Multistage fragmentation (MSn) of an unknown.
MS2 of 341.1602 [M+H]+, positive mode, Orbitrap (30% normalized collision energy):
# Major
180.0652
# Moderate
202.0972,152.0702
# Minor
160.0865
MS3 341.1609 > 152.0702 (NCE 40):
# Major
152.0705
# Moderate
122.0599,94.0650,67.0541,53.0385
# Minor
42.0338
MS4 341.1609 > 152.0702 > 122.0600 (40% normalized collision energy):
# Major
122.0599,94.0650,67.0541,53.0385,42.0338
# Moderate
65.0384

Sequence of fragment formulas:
C18H21N4O3+ -(C10H11N3O)-> C8H10NO2+ -(CH2O)-> C7H8NO+
Q: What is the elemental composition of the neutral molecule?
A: C18H20N4O3
Q: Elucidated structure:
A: COc1cn(CC(=O)NCc2nc3ccccc3n2C)c(C)cc1=O
